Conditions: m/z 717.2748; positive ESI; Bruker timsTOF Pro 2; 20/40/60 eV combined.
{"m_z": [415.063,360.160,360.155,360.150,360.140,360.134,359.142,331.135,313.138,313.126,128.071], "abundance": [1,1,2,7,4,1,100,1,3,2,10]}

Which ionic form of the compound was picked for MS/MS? [2M+H]+
Monoisotopic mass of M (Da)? 358.1340
Composition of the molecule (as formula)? C16H20F2N2O5
Note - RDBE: 7
Identify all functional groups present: carboxylic acid; amide; tertiary amine; benzene ring; morpholine; aryl fluoride
Please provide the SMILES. CN(CC(=O)O)CC1CN(C(=O)COc2ccc(F)cc2F)CCO1
